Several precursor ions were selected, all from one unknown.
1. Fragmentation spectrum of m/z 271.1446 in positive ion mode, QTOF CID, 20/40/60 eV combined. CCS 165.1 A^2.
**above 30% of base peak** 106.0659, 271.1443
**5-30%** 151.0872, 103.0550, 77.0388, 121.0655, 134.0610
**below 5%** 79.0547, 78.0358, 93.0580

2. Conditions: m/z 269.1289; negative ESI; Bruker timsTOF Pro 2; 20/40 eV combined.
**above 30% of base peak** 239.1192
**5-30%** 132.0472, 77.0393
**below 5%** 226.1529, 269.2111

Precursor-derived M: 270.1373 from 271.1446 as [M+H]+, 270.1362 from 269.1289 as [M-H]-.
- What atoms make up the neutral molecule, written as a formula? C16H18N2O2
- Assign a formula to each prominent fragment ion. from the [M-H]- precursor, 239.1192 C15H15N2O-, 132.0472 C8H6NO-, 77.0393 C6H5-
- SMILES: O=C(CCc1ccncc1)NC(CO)c1ccccc1
